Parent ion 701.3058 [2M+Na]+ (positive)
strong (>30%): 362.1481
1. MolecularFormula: C19H21N3O3
2. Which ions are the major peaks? 362.1481 C19H21N3NaO3+
3. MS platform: Bruker timsTOF Pro 2
4. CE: 20/40/60 eV combined
5. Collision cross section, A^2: 258.6
